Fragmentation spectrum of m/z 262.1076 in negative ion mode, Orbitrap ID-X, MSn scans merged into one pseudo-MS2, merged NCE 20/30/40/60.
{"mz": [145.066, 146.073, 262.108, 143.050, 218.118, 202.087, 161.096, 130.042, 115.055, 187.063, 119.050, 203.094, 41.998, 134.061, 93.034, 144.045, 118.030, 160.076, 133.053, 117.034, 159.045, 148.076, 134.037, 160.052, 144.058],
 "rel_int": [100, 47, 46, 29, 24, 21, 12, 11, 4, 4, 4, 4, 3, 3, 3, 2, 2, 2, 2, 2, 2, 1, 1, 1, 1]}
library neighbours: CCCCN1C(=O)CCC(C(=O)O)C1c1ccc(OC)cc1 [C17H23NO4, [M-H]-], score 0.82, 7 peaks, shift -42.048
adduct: [M-H]-
candidate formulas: C8H18N5O3P (+0.6 ppm), C7H14FN7O3 (+2.5 ppm), C12H19F2NOS (-2.5 ppm), C14H17NO4 (-3.4 ppm); 8 CHNOPSFCl formulas within 5 ppm
formula: C14H17NO4
fragments: 218.118 C13H16NO2-; 202.087 C12H12NO2-; 146.073 C10H10O-; 145.066 C10H9O-; 143.050 C10H7O-
neutral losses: CO2 (carbon dioxide) to 218.118
diagnostic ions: 41.998 = cyanate
groups: carboxylic acid; lactam; methoxy; benzene ring
smiles: COc1ccc(C2C(C(=O)O)CCC(=O)N2C)cc1
